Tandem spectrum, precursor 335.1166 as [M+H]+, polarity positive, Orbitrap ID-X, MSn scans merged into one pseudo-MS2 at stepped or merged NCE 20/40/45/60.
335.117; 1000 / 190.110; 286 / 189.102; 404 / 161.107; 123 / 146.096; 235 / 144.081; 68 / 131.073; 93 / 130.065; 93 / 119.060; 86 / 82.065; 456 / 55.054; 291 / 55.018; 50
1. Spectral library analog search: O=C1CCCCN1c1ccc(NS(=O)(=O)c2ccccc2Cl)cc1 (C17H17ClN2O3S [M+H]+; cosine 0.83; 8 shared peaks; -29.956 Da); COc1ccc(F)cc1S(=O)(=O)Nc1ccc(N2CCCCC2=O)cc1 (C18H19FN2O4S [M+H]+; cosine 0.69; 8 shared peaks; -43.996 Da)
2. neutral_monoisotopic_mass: 334.1100
3. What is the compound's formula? C15H18N4O3S
4. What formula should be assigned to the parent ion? C15H19N4O3S+
5. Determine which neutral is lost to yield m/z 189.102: C4H6N2O2S
6. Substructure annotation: lactam, aniline nitrogen, sulfonamide, benzene ring, pyrazole
7. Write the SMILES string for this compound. Cn1cc(S(=O)(=O)Nc2ccc(N3CCCCC3=O)cc2)cn1
